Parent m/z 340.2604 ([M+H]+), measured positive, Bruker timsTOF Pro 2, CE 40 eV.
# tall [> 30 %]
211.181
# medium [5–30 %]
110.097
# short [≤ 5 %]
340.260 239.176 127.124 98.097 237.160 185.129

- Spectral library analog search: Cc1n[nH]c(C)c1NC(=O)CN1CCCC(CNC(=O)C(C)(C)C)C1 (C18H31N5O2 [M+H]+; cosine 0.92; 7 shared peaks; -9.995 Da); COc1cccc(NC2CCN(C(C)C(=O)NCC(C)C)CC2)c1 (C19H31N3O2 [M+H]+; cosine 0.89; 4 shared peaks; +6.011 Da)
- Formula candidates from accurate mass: C18H33N3O3 (+2.7 ppm), C12H34N7O2P (+5.8 ppm), C16H32F3N3O (+10.0 ppm); 14 CHNOPSFCl formulas within 10 ppm
- Formula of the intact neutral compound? C18H33N3O3
- Deduce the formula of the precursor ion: C18H34N3O3+
- Interpreted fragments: 211.181 C12H23N2O+, 110.097 C7H12N+
- Calc. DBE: 4
- Suggested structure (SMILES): CC(C)(C)C(=O)NCC1CCCN(CC(=O)NC2CCOCC2)C1
